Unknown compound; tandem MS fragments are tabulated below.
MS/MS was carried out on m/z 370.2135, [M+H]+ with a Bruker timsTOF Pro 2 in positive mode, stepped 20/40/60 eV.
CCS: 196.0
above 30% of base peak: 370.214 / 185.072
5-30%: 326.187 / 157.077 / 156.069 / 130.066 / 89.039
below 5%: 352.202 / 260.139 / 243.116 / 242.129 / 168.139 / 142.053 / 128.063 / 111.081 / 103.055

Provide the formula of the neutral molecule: C21H27N3O3. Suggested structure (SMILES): Cc1cc(C(=O)N2CC(C)OC3(CCOC(C)C3)C2)ccc1-n1cccn1. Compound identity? 2,8-dimethyl-4-[3-methyl-4-(1H-pyrazol-1-yl)benzoyl]-1,9-dioxa-4-azaspiro[5.5]undecane.
